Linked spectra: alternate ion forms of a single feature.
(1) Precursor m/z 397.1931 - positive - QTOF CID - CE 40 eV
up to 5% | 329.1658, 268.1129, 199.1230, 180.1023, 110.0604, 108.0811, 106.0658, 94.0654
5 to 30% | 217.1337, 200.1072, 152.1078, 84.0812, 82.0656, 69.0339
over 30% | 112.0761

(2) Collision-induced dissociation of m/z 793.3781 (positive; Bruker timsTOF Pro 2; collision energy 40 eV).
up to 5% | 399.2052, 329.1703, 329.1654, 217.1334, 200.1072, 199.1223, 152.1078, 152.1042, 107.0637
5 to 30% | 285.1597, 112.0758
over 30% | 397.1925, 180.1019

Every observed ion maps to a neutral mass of 396.1858 from 397.1931 as [M+H]+, 396.1854 from 793.3781 as [2M+H]+.
{"formula": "C23H25FN2O3", "fragments": "from the [2M+H]+ precursor, 397.1925 C23H26FN2O3+; 285.1597 C17H21N2O2+; 217.1334 C13H17N2O+; 180.1019 C10H14NO2+; 112.0758 C6H10NO+", "smiles": "O=C(Nc1cccc(COc2cccc(F)c2)c1)C1CCN(C(=O)C2CC2)CC1"}
